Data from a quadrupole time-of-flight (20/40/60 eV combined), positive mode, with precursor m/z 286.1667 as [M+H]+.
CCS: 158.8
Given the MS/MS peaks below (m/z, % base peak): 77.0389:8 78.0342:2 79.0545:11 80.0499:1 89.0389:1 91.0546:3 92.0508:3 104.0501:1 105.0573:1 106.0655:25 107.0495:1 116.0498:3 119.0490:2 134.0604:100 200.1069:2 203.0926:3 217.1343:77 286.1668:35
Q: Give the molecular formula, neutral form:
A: C15H19N5O
Q: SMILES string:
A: NC(=O)c1cccc(CN2CCC(n3cncn3)CC2)c1
